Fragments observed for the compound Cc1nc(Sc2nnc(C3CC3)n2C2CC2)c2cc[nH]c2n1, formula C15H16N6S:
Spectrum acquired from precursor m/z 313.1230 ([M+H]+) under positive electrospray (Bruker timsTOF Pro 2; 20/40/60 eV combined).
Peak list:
mz 91.030 intensity 5 [C5H3N2+]; mz 92.038 intensity 6 [C5H4N2+]; mz 105.045 intensity 8 [C6H5N2+]; mz 106.041 intensity 10 [C5H4N3+]; mz 132.056 intensity 31 [C7H6N3+]; mz 147.067 intensity 9; mz 214.109 intensity 14; mz 313.124 intensity 100 [C15H17N6S+]
